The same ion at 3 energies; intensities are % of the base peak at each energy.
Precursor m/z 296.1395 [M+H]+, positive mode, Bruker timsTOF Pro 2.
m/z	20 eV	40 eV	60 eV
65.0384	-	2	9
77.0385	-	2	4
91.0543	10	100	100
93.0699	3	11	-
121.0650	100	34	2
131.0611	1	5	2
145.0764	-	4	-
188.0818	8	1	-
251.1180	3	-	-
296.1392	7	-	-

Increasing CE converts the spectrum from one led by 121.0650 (C8H9O+) to one led by 91.0543 (C7H7+).
1. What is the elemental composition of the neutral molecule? C17H17N3O2
2. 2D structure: COc1ccccc1CNC(=O)Cn1ncc2ccccc21
